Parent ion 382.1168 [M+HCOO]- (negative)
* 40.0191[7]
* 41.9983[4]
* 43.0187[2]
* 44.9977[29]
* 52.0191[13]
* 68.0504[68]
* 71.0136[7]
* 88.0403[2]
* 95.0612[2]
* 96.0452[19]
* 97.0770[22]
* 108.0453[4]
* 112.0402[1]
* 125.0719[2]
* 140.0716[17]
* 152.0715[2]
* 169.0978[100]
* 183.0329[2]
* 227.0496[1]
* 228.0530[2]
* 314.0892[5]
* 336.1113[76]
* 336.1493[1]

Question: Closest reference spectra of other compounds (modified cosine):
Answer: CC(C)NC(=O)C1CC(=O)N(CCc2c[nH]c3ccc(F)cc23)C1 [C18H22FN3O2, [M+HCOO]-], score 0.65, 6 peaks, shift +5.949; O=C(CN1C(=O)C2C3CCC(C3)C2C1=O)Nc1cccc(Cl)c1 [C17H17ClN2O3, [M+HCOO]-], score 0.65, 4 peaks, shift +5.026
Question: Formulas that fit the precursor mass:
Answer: C10H21F2NO9 (+0.5 ppm), C16H20ClN3O3 (-2.1 ppm), C11H23ClF3N3OS (-4.9 ppm); 30 CHNOPSFCl formulas within 5 ppm
Question: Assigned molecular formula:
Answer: C16H20ClN3O3
Question: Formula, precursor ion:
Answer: C17H21ClN3O5-
Question: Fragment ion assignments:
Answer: 336.1113 C16H19ClN3O3-, 169.0978 C8H13N2O2-, 97.0770 C5H9N2-, 96.0452 C5H6NO-, 68.0504 C4H6N-
Question: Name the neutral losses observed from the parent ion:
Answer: CH2O2 (formic acid from the adduct) to 336.1113
Question: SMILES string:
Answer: CC1OC2(CCN(C(=O)NCc3ccccc3Cl)CC2)NC1=O
Question: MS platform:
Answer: Orbitrap ID-X, MSn scans merged into one pseudo-MS2
Question: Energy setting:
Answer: stepped or merged NCE 15/20/40/60
